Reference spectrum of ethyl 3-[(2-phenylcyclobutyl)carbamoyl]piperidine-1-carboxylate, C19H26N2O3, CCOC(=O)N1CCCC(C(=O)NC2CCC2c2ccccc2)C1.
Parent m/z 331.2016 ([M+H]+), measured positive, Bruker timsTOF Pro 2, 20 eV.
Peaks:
mass | Abund | ion
:--- | :--- | :---
84.081 | 5 | C5H10N+
112.076 | 6 | C6H10NO+
131.086 | 20 | C10H11+
155.082 | 2 | C7H11N2O2+
156.102 | 5 | C8H14NO2+
181.098 | 2 | C9H13N2O2+
184.098 | 4 | C9H14NO3+
257.165 | 3 | C16H21N2O+
285.160 | 100 | C17H21N2O2+
331.202 | 19 | C19H27N2O3+
Ion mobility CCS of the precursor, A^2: 178.3
